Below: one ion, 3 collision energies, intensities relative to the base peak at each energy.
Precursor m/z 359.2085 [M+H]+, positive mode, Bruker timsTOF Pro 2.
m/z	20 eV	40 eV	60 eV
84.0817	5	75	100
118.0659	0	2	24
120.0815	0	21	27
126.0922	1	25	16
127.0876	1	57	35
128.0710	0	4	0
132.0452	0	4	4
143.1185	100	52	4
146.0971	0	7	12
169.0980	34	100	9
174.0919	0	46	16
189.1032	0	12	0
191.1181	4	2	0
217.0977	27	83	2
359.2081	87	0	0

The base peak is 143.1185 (C7H15N2O+) when the collision energy is low and 84.0817 (C5H10N+) when it is high.
1. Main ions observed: 217.0977 C12H13N2O2+; 189.1032 C11H13N2O+; 174.0919 C11H12NO+; 169.0980 C8H13N2O2+; 146.0971 C10H12N+; 143.1185 C7H15N2O+; 127.0876 C6H11N2O+; 126.0922 C7H12NO+
2. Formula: C19H26N4O3
3. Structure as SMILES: CC(=O)NC1CCCN(C(=O)NC2CC(C)N(c3ccccc3)C2=O)C1
